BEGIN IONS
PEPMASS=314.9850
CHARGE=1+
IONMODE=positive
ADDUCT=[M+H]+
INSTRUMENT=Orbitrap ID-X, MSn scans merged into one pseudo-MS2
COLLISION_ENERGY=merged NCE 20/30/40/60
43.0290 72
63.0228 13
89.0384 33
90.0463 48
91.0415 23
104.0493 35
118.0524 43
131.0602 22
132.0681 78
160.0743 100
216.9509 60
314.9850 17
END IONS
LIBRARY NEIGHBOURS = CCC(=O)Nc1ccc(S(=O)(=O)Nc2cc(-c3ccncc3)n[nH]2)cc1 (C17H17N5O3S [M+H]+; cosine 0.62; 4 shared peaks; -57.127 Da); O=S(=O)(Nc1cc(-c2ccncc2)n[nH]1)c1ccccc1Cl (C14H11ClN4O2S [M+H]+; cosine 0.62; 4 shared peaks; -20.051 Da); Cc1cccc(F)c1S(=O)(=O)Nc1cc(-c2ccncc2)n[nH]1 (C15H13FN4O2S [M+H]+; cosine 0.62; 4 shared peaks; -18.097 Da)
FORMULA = C8H7IN6
FRAGMENTS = 104.0493 C7H6N+; 89.0384 C7H5+
SMILES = Nc1nnnn1N=Cc1cccc(I)c1
NAME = N-(5-amino-1H-tetraazol-1-yl)-N-(3-iodobenzylidene)amine
